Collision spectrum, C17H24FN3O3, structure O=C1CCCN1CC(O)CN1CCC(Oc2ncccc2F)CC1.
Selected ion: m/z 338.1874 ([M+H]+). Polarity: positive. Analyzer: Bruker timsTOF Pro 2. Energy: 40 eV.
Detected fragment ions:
{"mz_values": [70.0660, 98.0604, 98.0971, 124.0762, 140.0710, 140.1075, 142.0870, 225.1605],
 "intensity_values": [2, 26, 5, 2, 2, 3, 100, 4],
 "label": ["C4H8N+", "C5H8NO+", "C6H12N+", "C7H10NO+", "C7H10NO2+", "C8H14NO+", "C7H12NO2+", ""]}
